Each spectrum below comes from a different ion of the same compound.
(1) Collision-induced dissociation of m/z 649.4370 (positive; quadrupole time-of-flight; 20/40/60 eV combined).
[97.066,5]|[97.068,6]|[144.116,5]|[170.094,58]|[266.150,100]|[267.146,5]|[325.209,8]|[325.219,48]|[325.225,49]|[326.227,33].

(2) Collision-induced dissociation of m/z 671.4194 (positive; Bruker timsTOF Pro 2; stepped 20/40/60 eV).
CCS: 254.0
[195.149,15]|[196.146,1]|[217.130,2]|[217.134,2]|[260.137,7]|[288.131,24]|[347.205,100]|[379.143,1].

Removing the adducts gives 324.2149 from 649.4370 as [2M+H]+; 324.2151 from 671.4194 as [2M+Na]+.
Question: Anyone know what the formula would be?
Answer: C16H28N4O3
Question: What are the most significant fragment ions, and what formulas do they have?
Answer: from the [2M+Na]+ precursor, 347.205 C16H28N4NaO3+, 288.131 C13H19N3NaO3+, 260.137 C12H19N3NaO2+, 195.149 C11H19N2O+
Question: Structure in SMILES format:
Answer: C1CCCC1C(=O)N1CCN(CC(=O)NC(=O)NCCC)CC1
